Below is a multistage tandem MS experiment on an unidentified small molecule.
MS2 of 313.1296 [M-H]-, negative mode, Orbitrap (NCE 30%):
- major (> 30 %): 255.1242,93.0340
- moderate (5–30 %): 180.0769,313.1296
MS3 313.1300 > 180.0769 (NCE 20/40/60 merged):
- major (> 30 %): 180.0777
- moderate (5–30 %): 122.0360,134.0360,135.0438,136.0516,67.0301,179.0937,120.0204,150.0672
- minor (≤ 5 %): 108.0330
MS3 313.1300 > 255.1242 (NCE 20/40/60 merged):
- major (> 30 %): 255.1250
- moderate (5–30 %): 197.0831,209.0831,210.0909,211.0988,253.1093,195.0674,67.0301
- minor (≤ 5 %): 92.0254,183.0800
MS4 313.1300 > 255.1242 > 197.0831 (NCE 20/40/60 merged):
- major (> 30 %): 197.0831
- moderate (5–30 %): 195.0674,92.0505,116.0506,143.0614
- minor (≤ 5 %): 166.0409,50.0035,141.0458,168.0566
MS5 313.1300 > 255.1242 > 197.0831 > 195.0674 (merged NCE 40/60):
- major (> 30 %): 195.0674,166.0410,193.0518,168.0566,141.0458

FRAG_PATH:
C16H17N4O3- -(C2H2O2)-> C14H15N4O- -(C3H6O)-> C11H9N4- -(H2)-> C11H7N4-
Formula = C16H18N4O3
Name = N-[2-(MORPHOLIN-4-YL)PYRIMIDIN-5-YL]-2-PHENOXYACETAMIDE
Smiles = N(C(=O)COc1ccccc1)c1cnc(N2CCOCC2)nc1
